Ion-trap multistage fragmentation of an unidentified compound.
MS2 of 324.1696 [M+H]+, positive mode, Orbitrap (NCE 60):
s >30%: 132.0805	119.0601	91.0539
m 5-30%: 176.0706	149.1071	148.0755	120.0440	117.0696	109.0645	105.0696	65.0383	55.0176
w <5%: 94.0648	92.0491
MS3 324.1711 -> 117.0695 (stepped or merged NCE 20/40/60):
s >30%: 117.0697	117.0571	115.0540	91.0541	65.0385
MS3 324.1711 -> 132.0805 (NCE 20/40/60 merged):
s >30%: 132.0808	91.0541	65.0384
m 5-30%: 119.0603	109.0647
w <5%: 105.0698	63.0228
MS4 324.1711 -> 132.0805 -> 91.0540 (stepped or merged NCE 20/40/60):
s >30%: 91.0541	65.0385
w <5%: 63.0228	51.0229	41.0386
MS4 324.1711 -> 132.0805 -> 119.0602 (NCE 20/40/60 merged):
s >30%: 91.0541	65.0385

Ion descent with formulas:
C19H22N3O2+ -(C10H13N3O2)-> C9H9+
C19H22N3O2+ -(C10H12N2O2)-> C9H10N+ -(C2H3N)-> C7H7+
Molecular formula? C19H21N3O2. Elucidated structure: c1(NC(=O)CCC(=O)NN=C(C)c2ccc(C)cc2)ccccc1.
